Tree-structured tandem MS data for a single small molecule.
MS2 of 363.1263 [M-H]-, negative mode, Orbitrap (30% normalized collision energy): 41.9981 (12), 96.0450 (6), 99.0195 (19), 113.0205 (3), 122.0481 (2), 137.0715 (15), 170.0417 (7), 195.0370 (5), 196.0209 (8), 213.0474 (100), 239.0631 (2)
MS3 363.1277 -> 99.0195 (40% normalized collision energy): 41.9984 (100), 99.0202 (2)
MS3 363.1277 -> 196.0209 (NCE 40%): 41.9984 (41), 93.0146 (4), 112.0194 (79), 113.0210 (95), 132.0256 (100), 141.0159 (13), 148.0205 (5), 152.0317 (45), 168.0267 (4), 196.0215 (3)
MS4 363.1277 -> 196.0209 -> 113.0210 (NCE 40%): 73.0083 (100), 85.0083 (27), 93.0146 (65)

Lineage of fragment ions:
C17H17F2N4O3- -(C14H14F2N2O)-> C3H3N2O2-
Elemental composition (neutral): C17H18F2N4O3. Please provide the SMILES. Cc1noc(C2CCCN(C(=O)CNC(=O)c3ccc(F)c(F)c3)C2)n1.
